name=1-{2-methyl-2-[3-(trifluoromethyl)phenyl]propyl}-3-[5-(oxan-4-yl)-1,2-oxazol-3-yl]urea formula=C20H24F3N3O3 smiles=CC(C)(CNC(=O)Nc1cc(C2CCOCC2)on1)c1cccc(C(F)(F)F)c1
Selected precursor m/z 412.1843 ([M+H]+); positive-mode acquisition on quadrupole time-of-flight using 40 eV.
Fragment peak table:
small (<5%): 79.055, 81.070, 83.050 [C5H7O+], 111.056, 139.087, 141.066 [C6H9N2O2+]
medium (5-30%): 109.066, 159.042, 195.077 [C9H11N2O3+], 196.092 [C11H12F2N+], 212.104 [C9H14N3O3+], 352.166 [C20H22N3O3+]
large (>30%): 169.098, 224.089
Ion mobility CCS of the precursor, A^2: 194.4
